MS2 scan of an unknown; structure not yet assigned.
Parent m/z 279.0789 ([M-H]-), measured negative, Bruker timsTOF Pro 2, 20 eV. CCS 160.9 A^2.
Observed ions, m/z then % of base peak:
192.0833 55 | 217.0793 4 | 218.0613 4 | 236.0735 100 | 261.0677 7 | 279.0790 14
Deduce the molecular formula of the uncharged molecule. C13H13FN2O4
Does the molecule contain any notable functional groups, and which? carboxylic acid, amide, benzene ring, aryl fluoride
Report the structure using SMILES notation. NC(=O)C(NC(=O)C1CC1C(=O)O)c1ccc(F)cc1
